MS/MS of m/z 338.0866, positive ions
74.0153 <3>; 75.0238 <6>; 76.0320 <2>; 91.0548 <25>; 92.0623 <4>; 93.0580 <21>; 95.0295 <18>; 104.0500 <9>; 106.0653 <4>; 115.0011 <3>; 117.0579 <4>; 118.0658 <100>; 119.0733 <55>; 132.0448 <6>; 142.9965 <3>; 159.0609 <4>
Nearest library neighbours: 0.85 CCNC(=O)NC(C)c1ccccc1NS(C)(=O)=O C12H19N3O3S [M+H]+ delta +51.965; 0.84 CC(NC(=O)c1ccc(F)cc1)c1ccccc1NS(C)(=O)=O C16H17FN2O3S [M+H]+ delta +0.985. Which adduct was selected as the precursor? [M+H]+. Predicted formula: C16H16FNO4S. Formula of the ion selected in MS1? C16H17FNO4S+. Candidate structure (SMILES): C(=O)(Nc1ccc(S(=O)(=O)c2ccc(F)cc2)cc1)C(C)OC. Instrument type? Bruker timsTOF Pro 2. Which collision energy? 60 eV.
